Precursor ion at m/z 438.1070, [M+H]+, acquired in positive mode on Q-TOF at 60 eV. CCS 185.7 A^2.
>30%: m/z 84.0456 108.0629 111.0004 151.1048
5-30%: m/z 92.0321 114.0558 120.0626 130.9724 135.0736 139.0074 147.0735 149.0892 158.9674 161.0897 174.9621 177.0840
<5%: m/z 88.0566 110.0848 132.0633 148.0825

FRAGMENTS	151.1048 C6H13F2N2+; 149.0892 C6H11F2N2+; 120.0626 C5H8F2N+; 108.0629 C4H8F2N+; 84.0456 C4H6NO+
FORMULA	C17H22ClF2N3O4S
SMILES	O=C(C1CN(S(=O)(=O)c2ccccc2Cl)CCO1)N1CCN(CC(F)F)CC1
